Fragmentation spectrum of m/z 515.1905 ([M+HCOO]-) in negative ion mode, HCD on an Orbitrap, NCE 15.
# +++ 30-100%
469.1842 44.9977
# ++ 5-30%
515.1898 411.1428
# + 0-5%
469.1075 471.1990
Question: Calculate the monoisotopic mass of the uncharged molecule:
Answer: 470.1941
Question: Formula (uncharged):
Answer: C26H30O8
Question: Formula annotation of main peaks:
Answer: 471.1990 C26H31O8-, 469.1842 C26H29O8-, 411.1428 C23H23O7-, 44.9977 CHO2-
Question: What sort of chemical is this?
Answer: Lipids and lipid-like molecules > Prenol lipids > Triterpenoids
Question: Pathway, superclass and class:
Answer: Terpenoids > Triterpenoids > Limonoids
Question: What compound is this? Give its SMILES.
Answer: CC1(C)OC2CC(=O)OCC23C1CC(=O)C1(C)C3CCC2(C)C(c3ccoc3)OC(=O)C3OC321
Question: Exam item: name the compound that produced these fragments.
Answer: Limonin
